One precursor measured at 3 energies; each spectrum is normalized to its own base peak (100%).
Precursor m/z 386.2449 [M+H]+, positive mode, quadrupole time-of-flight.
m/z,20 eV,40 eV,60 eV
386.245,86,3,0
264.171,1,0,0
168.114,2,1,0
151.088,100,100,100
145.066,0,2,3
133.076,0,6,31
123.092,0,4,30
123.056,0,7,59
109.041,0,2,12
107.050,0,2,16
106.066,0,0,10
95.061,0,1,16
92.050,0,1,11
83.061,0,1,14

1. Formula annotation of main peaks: 151.088 C8H11N2O+, 133.076 C8H9N2+, 123.092 C7H11N2+, 123.056 C6H7N2O+, 109.041 C5H5N2O+, 107.050 C7H7O+, 92.050 C6H6N+, 83.061 C4H7N2+
2. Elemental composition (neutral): C22H31N3O3
3. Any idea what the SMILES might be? CCOc1ccc(C2(CNC(=O)c3cn(C)nc3C(C)C)CCOCC2)cc1
